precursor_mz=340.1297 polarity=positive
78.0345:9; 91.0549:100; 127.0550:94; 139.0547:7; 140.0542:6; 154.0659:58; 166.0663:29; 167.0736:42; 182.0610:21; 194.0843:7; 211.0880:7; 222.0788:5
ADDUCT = [M+H]+
CANDIDATE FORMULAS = C12H22ClF4NO3 (0.0 ppm), C18H17N3O4 (+1.5 ppm), C19H13N7 (-2.4 ppm), C13H23F2N3OS2 (-7.8 ppm); 61 CHNOPSFCl formulas within 10 ppm
FORMULA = C18H17N3O4
GROUPS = carboxylic acid, amide, lactam, benzene ring, pyridine
NAME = 5-[(1-benzyl-2-oxopyrrolidin-3-yl)carbamoyl]pyridine-2-carboxylic acid
SMILES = O=C(NC1CCN(Cc2ccccc2)C1=O)c1ccc(C(=O)O)nc1
INSTRUMENT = Bruker timsTOF Pro 2
COLLISION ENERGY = 60 eV
CCS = 190.1
